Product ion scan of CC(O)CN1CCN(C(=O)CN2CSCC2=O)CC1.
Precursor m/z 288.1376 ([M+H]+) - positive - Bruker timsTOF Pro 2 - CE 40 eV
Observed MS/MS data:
(84.0681, 6) (C4H8N2+)
(84.0810, 4) (C5H10N+)
(88.0217, 100) (C3H6NS+)
(98.0601, 2) (C5H8NO+)
(98.0966, 6) (C6H12N+)
(99.0914, 2) (C5H11N2+)
(102.0912, 2) (C5H12NO+)
(116.0169, 70) (C4H6NOS+)
(125.1074, 4) (C7H13N2+)
(127.1232, 19) (C7H15N2+)
(139.0871, 4) (C7H11N2O+)
(139.1227, 2) (C8H15N2+)
(141.1027, 5) (C7H13N2O+)
(142.1112, 2) (C7H14N2O+)
(143.1183, 30) (C7H15N2O+)
(144.0116, 8) (C5H6NO2S+)
(145.1336, 36) (C7H17N2O+)
(213.0705, 4) (C9H13N2O2S+)
